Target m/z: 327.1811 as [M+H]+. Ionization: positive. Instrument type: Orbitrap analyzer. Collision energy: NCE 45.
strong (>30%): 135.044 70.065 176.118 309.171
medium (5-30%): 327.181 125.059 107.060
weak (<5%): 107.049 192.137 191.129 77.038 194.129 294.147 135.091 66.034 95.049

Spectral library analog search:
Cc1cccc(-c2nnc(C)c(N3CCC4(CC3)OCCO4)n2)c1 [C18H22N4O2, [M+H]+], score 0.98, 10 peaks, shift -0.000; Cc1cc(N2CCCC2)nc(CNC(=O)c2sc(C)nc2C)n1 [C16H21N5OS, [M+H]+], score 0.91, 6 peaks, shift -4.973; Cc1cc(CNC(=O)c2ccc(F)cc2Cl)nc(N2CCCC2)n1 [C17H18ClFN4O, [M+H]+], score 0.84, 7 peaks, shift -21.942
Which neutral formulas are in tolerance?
C18H22N4O2 (-1.4 ppm), C13H22F4N4O (+2.6 ppm), C17H26O6 (+2.7 ppm), C15H28F2O3S (+3.4 ppm); 18 CHNOPSFCl formulas within 5 ppm
Give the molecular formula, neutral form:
C18H22N4O2
Which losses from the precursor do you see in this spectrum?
H2O (water) to 309.171
Can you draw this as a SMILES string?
COc1cccc(C(=O)NCc2nc(C)cc(N3CCCC3)n2)c1
